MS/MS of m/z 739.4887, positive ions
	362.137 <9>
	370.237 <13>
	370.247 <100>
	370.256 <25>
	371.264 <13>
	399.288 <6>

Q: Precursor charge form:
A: [2M+H]+
Q: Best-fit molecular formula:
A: C22H31N3O2
Q: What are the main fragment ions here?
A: 370.247 C22H32N3O2+
Q: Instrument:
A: Bruker timsTOF Pro 2
Q: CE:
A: 40 eV
Q: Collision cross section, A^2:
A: 272.6
